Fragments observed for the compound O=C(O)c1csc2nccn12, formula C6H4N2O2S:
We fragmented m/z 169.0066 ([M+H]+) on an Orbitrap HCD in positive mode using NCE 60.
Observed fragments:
44.979 4
46.995 4
54.034 14
55.029 5
56.979 9
61.011 3
62.990 12
68.979 12
81.045 100
83.990 21
95.991 4
98.006 11
101.006 7
123.002 15 C5H3N2S+
125.017 46 C5H5N2S+
169.008 6 C6H5N2O2S+
